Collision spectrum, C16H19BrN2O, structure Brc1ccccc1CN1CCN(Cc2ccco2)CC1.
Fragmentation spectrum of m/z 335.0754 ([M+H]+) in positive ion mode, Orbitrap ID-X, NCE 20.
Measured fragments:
s [over 30%]	81.0333,253.0333,335.0749
w [up to 5%]	166.1099,267.0491
